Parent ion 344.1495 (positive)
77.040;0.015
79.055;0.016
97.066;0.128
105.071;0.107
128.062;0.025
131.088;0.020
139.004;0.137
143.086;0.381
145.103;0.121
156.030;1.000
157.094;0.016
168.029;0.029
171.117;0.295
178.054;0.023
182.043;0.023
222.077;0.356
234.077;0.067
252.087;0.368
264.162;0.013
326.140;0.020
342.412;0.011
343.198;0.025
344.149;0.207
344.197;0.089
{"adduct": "[M+H]+", "formula": "C19H21NO5", "fragments": "252.087 C12H14NO5+; 222.077 C11H12NO4+; 171.117 C13H15+; 156.030 C6H6NO4+; 145.103 C11H13+; 143.086 C11H11+; 139.004 C6H3O4+; 97.066 C6H9O+", "smiles": "C(=O)(NCC1(c2ccccc2C)CCOCC1)c1ccc(C(=O)O)o1", "instrument": "Bruker timsTOF Pro 2", "collision_energy": "20 eV", "ccs": "204.4"}
